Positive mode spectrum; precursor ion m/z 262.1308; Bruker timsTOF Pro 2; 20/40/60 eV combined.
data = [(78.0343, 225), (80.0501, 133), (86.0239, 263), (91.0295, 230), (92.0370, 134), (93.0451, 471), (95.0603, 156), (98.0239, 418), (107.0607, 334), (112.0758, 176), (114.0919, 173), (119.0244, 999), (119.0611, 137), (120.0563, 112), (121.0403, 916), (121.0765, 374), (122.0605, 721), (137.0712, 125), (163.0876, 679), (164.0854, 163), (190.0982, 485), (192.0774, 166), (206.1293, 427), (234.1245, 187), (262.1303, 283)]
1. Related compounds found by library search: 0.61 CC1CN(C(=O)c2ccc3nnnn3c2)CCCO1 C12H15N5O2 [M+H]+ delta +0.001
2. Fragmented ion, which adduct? [M+H]+
3. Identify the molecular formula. C12H15N5O2
4. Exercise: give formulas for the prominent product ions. 122.0605 C7H8NO+; 112.0758 C6H10NO+; 98.0239 C4H4NO2+; 86.0239 C3H4NO2+; 78.0343 C5H4N+
5. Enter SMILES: CCC1CN(C(=O)c2ccc3nnnn3c2)CCO1
